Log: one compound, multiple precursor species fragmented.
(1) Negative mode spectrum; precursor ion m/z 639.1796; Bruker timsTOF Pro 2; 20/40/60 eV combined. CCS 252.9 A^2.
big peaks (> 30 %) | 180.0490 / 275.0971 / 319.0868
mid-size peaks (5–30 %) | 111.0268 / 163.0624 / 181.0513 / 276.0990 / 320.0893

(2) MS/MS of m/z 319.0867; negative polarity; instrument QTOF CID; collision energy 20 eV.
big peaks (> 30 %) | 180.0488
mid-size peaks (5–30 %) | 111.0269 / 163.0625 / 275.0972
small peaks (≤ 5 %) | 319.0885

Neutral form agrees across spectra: 320.0934 from 639.1796 as [2M-H]-; 320.0940 from 319.0867 as [M-H]-.
Composition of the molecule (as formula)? C14H16N4O3S. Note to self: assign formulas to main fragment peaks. from the [M-H]- precursor, 275.0972 C13H15N4OS-; 180.0488 C9H10NOS-; 163.0625 C7H7N4O-; 111.0269 C6H7S-. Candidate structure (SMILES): Cc1cc(C(=O)N2Cc3nnc(C)n3CC2C(=O)O)sc1C. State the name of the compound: 7-(4,5-dimethylthiophene-2-carbonyl)-3-methyl-5H,6H,7H,8H-[1,2,4]triazolo[4,3-a]pyrazine-6-carboxylic acid.
